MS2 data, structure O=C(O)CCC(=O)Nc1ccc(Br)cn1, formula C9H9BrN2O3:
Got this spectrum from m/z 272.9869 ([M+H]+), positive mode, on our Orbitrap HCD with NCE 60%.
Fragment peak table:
[45.0335 4]; [55.0178 28]; [67.0416 2]; [73.0283 17]; [94.0525 25];
[101.0233 9]; [155.9444 10]; [172.9711 100]; [173.9551 76]; [184.9711 12];
[208.9712 53]; [226.9818 8]
